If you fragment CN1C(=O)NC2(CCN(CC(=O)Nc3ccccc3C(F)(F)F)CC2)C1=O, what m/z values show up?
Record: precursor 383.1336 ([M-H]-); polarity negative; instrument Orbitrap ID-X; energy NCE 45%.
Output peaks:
m/z (Th)	135.061	160.037	166.061	194.092	266.092
Abund	5	100	16	72	2
assignment	-	-	-	-	C13H11F3N3-
